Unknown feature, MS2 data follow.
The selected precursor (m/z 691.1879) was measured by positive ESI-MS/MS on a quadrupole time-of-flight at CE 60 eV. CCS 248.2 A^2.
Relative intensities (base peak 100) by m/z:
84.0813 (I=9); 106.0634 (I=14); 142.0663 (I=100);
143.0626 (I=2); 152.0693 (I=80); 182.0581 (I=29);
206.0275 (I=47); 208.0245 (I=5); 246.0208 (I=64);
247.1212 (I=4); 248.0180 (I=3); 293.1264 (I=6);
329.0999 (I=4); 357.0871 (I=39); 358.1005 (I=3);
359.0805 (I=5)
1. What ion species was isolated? [2M+Na]+
2. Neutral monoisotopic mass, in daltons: 334.0987
3. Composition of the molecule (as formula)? C16H18N2O4S
4. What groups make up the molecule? carboxylic acid; sulfonamide; benzene ring; pyridine; pyrrolidine
5. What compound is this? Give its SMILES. CC1(C(=O)O)CCCN1S(=O)(=O)Cc1cccc2cccnc12
6. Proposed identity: 2-methyl-1-[(quinolin-8-yl)methanesulfonyl]pyrrolidine-2-carboxylic acid
